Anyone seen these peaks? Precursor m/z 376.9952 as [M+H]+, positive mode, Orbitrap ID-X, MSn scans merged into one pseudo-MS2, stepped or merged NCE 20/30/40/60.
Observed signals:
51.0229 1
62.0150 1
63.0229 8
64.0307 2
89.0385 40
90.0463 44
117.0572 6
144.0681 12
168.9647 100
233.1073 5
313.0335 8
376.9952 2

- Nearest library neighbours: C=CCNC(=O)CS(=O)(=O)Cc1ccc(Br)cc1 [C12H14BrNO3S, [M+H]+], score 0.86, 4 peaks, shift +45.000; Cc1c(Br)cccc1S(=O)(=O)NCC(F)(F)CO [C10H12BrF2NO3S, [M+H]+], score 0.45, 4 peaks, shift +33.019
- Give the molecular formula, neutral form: C16H13BrN2O2S
- Molecular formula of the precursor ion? C16H14BrN2O2S+
- Which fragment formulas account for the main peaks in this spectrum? 168.9647 C7H6Br+; 144.0681 C9H8N2+; 90.0463 C7H6+; 89.0385 C7H5+
- Anyone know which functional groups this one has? aniline nitrogen, sulfonamide, benzene ring, pyridine, aryl bromide
- Propose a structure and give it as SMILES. O=S(=O)(Cc1ccc(Br)cc1)Nc1cccc2cccnc12
